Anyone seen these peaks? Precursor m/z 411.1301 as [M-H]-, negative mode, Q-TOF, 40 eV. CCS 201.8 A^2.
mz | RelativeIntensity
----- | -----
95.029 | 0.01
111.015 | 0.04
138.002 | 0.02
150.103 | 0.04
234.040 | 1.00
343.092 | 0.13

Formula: C21H21FN4O2S
Fragments: 343.092 C18H16FN2O2S-, 234.040 C12H9FNOS-, 150.103 C8H12N3-
Smiles: Cc1cc(NC(=O)c2cccc(F)c2)sc1C(=O)N1CCCCC1c1ncc[nH]1
